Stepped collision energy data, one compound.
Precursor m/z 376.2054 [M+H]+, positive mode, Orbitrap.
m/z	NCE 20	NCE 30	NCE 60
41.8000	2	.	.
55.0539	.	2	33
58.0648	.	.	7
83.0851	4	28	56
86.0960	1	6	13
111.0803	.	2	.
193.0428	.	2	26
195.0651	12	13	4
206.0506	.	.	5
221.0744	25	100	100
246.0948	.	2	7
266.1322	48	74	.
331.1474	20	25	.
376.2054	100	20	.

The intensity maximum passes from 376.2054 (C20H30N3O2S+) at low energy to 221.0744 (C11H13N2OS+) at high energy.
Fragment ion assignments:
331.1474 C18H23N2O2S+, 266.1322 C13H20N3OS+, 221.0744 C11H13N2OS+, 193.0428 C9H9N2OS+, 86.0960 C5H12N+, 83.0851 C6H11+, 55.0539 C4H7+
What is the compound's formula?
C20H29N3O2S
Identify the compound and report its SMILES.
COc1ccc2sc(N(CCCN(C)C)C(=O)C3CCCCC3)nc2c1
